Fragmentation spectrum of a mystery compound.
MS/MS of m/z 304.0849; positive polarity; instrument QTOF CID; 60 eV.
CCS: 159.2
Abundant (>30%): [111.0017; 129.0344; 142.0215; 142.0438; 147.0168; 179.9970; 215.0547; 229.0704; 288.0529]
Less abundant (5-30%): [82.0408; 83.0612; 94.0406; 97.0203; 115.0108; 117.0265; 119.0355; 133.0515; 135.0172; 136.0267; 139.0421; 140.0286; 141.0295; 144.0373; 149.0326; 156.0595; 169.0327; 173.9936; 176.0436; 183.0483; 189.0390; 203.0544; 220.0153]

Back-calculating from [M+H]+, 304.0849 - 1.0073 yields a neutral mass of 303.0776 Da.
49 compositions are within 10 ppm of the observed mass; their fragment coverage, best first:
C11H12F3N5S +3.5 ppm, 93%
C8H11ClFN9O +5.6 ppm, 91%
C10H11F2N5O4 -0.9 ppm, 89%
C13H13N5O2S -4.5 ppm, 81%
C8H14ClN9S -1.7 ppm, 78%
C11H12F3N5S is favoured by the fragmentation data (+3.5 ppm; RDBE 7).
Observed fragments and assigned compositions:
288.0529 C10H9F3N5S+, loss of CH4
179.9970 C5H3F3N2S+, loss of C6H10N3
156.0595 C6H10N3S+, loss of C5H3F3N2
149.0326 C5H4F3N2+, loss of C6H9N3S
147.0168 C5H2F3N2+, loss of C6H11N3S
142.0438 C5H8N3S+, loss of C6H5F3N2
140.0286 C5H6N3S+, loss of C6H7F3N2
111.0017 C4H3N2S+, loss of C7H10F3N3
82.0408 C3H4N3+, loss of C8H9F3N2S
The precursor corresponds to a C11H12F3N5S species with structure CC(C)c1nnc(Sc2nccc(C(F)(F)F)n2)n1C.
Alternative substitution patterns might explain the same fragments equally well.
